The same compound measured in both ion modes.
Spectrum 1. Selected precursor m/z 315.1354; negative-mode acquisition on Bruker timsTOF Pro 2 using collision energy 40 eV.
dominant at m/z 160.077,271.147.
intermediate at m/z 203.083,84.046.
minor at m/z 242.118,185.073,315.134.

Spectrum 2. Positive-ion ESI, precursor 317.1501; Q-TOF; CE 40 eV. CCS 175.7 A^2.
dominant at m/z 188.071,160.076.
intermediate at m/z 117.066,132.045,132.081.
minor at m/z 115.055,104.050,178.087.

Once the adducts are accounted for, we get 316.1427 from 315.1354 as [M-H]-; 316.1428 from 317.1501 as [M+H]+.
{"formula": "C17H20N2O4", "fragments": "from the [M-H]- precursor, 271.147 C16H19N2O2-; 242.118 C15H16NO2-; 203.083 C11H11N2O2-; 160.077 C10H10NO-; 84.046 C4H6NO-", "smiles": "CC1(C(=O)O)CCN(C(=O)c2cccc(N3CCCC3=O)c2)C1"}
